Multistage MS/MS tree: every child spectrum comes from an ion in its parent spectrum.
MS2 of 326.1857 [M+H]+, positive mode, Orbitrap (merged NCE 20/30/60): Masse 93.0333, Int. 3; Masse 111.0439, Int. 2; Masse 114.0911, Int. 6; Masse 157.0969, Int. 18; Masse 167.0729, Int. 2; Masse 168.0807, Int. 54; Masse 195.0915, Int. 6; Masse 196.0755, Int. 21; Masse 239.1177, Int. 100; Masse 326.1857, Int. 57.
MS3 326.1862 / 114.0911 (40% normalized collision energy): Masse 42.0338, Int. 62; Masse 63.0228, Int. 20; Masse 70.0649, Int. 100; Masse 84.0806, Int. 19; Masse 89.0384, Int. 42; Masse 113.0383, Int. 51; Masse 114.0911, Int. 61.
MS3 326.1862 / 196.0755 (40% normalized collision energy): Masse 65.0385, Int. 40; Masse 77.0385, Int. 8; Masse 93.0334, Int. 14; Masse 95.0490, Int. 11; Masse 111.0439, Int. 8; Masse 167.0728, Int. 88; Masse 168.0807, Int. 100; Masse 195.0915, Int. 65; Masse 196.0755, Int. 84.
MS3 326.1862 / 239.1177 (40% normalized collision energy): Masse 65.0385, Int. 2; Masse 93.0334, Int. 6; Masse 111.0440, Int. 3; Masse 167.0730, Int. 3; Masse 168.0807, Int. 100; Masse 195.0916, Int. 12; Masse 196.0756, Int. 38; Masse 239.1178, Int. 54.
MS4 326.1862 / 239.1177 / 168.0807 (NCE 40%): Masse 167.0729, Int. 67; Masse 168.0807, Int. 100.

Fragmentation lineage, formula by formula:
C19H24N3O2+, minus C13H12N2O gives C6H12NO+
C19H24N3O2+, minus C6H14N2O gives C13H10NO+
C19H24N3O2+, minus C4H9NO gives C15H15N2O+, minus C3H5NO gives C12H10N+
formula: C19H23N3O2
smiles: O=C(NCCN1CCOCC1)N(c1ccccc1)c1ccccc1
